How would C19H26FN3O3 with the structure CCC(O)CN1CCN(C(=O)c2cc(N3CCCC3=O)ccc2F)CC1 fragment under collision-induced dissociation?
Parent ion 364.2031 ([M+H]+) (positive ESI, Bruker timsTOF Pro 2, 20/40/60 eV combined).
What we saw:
| m/z | rel. int. | ion |
|---|---|---|
| 122.0411 | 3 | C7H5FN+ |
| 130.0663 | 3 |  |
| 150.0361 | 13 | C8H5FNO+ |
| 178.0673 | 25 | C10H9FNO+ |
| 205.0782 | 3 | C11H10FN2O+ |
| 206.0624 | 88 | C11H9FNO2+ |
| 249.1043 | 8 | C13H14FN2O2+ |
| 275.1201 | 7 | C15H16FN2O2+ |
| 303.1512 | 3 | C17H20FN2O2+ |
| 304.1470 | 5 | C16H19FN3O2+ |
| 321.1622 | 5 | C17H22FN2O3+ |
| 346.1934 | 18 | C19H25FN3O2+ |
| 364.2044 | 100 | C19H27FN3O3+ |
